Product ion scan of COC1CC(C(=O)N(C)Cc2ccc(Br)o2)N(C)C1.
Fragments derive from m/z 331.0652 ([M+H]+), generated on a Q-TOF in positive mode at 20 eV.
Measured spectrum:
331.066 -- 45.5 <C13H20BrN2O3+> | 171.113 -- 11.0 <C8H15N2O2+> | 158.945 -- 46.0 <C5H4BrO+> | 114.092 -- 100.0 <C6H12NO+> | 82.066 -- 10.9 <C5H8N+>
Ion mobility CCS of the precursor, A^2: 162.8
